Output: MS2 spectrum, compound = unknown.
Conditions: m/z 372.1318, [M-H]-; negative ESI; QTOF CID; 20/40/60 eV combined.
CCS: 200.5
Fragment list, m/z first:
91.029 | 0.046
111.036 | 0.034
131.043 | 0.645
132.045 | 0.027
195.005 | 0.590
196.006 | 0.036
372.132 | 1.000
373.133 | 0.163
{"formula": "C15H21F2N5O2S", "smiles": "O=S(=O)(Nc1cc(C2CCCCCC2)[nH]n1)c1cnn(CC(F)F)c1"}
